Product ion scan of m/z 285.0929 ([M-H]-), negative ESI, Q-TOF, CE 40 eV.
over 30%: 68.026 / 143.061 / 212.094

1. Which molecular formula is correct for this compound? C13H14N6S
2. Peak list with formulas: 143.061 C9H7N2-; 68.026 C2H2N3-
3. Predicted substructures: benzene ring
4. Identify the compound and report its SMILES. Cc1nsc(NCc2ccc(Cn3cncn3)cc2)n1
